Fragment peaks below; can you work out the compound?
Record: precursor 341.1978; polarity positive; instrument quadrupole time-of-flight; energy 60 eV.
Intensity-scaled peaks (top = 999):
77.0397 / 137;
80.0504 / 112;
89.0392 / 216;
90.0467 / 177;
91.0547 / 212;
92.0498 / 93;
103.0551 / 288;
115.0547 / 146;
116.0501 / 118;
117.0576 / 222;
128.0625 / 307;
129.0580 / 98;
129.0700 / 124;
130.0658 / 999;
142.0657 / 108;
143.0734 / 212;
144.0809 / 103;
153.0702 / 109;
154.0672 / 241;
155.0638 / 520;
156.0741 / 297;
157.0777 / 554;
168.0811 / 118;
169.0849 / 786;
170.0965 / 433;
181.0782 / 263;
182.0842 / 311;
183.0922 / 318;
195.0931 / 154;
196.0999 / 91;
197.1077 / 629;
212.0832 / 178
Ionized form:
[M+H]+
Give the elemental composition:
C19H24N4O2
Translate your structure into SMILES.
COCC1(NC(=O)NCc2ccc(-n3ccc(C4CC4)n3)cc2)CC1
